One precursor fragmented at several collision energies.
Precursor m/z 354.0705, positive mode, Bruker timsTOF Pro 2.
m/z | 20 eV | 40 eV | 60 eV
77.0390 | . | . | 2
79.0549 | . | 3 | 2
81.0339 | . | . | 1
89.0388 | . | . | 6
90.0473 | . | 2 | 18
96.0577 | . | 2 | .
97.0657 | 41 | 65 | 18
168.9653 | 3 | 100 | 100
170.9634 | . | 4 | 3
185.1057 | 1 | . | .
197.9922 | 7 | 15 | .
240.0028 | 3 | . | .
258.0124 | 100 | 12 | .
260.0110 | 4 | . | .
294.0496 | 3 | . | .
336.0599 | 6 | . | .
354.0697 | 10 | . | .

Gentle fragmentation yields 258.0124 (C10H13BrNO2+) as the main ion, while stronger fragmentation makes 168.9653 (C7H6Br+) the main ion.
1. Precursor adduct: [M+H]+
2. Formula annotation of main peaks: 258.0124 C10H13BrNO2+, 197.9922 C8H9BrN+, 168.9653 C7H6Br+, 97.0657 C6H9O+, 90.0473 C7H6+
3. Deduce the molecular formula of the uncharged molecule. C16H20BrNO3
4. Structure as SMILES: CC1(C)CC1C(=O)N(CCC(=O)O)Cc1cccc(Br)c1
